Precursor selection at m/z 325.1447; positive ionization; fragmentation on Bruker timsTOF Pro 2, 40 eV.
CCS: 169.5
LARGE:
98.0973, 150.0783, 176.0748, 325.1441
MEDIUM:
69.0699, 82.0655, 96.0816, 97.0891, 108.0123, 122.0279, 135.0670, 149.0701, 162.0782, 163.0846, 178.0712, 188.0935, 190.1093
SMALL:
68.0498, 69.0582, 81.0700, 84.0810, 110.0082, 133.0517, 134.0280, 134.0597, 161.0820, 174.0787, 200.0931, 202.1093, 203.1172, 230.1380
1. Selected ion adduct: [M+H]+
2. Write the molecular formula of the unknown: C13H20N6O2S
3. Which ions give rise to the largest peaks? 190.1093 C9H12N5+; 176.0748 C7H14NO2S+; 162.0782 C7H8N5+; 150.0783 C6H8N5+; 122.0279 C3H8NO2S+; 108.0123 C2H6NO2S+; 98.0973 C6H12N+; 96.0816 C6H10N+
4. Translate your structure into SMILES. Cn1ncc2c(NCC3CCN(S(C)(=O)=O)CC3)ncnc21
